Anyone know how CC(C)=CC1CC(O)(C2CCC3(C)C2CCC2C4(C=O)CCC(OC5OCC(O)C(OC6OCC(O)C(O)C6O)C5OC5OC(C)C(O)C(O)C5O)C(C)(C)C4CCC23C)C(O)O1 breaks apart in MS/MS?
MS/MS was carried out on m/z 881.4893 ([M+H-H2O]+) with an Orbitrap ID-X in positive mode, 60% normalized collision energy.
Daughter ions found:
Mz=79.054; int=324; id=C6H7+
Mz=81.069; int=537; id=C6H9+
Mz=91.054; int=498; id=C7H7+
Mz=93.070; int=638; id=C7H9+
Mz=95.085; int=546; id=C7H11+
Mz=105.069; int=1000
Mz=107.085; int=387
Mz=119.085; int=350
Mz=121.101; int=394
Mz=145.101; int=329
Mz=157.102; int=289
Mz=159.116; int=326
Mz=199.148; int=358
Mz=201.164; int=460
